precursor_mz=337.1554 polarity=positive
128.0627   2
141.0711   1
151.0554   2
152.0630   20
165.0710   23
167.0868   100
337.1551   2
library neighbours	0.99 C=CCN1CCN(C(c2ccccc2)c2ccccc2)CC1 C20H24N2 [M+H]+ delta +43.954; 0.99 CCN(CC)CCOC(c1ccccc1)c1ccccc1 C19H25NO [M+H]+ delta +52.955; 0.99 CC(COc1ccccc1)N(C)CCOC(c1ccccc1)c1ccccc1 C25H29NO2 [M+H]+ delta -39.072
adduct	[M+H]+
candidate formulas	C14H26Cl2N4O (-0.7 ppm), C20H20N2O3 (+2.2 ppm), C11H25N6O2PS (-4.8 ppm); 53 CHNOPSFCl formulas within 10 ppm
formula	C20H20N2O3
fragments	167.0868 C13H11+; 165.0710 C13H9+; 152.0630 C12H8+
smiles	CN(Cc1cccc(-c2ccccc2)c1)C(=O)CC1CC(=O)NC1=O
instrument	Bruker timsTOF Pro 2
collision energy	stepped 20/40/60 eV
ccs	188.6
